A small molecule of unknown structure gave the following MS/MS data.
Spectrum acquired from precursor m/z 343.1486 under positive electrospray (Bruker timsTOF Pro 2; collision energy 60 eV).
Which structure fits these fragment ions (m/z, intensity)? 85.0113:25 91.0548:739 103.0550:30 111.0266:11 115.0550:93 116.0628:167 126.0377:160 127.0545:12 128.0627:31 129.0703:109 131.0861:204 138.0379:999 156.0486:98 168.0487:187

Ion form [M+H]+; neutral M computed as 343.1486 - 1.0073 = 342.1413.
Mass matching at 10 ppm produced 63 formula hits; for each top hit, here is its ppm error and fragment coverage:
C16H23FN2O3S -0.1 ppm, 100%
C12H22N8S2 +1.3 ppm, 90%
C19H22N2O2S +3.3 ppm, 100%
C9H20F2N8O2S +4.5 ppm, 96%
C14H23ClN6S +5.8 ppm, 90%
Rather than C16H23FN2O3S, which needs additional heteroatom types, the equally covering C19H22N2O2S is selected (+3.3 ppm, RDBE 10).
What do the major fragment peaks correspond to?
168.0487 C8H10NOS+, loss of C11H13NO
138.0379 C7H8NS+, loss of C12H15NO2
131.0861 C10H11+, loss of C9H12N2O2S
129.0703 C10H9+, loss of C9H14N2O2S
126.0377 C6H8NS+, loss of C13H15NO2
116.0628 C9H8+, loss of C10H15N2O2S
91.0548 C7H7+, loss of C12H16N2O2S; benzyl/tropylium
The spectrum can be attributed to 2-phenyl-N-(2-{4H,6H,7H-pyrano[4,3-d][1,3]thiazol-2-yl}ethyl)pent-4-enamide, C19H22N2O2S, C=CCC(C(=O)NCCc1nc2c(s1)COCC2)c1ccccc1.
